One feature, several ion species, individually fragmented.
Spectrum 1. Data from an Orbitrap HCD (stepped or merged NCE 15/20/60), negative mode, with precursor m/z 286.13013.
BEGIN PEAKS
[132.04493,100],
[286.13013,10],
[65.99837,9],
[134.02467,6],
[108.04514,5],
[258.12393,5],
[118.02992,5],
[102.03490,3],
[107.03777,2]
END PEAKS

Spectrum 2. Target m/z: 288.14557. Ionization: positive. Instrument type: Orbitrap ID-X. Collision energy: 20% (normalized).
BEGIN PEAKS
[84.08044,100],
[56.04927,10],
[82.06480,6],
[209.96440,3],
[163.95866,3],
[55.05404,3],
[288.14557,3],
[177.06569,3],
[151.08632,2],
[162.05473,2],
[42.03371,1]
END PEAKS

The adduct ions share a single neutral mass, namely 287.1374 from 286.13013 as [M-H]-, 287.1383 from 288.14557 as [M+H]+.
What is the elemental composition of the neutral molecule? C14H17N5O2
Fragmentation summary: from the [M+H]+ precursor, 84.08044 C5H10N+; 82.06480 C5H8N+; 56.04927 C3H6N+; 55.05404 C4H7+
Compound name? N-(2-hydroxyphenyl)-1-(piperidin-4-yl)-1H-1,2,3-triazole-4-carboxamide
Inferred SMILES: O=C(Nc1ccccc1O)c1cn(C2CCNCC2)nn1
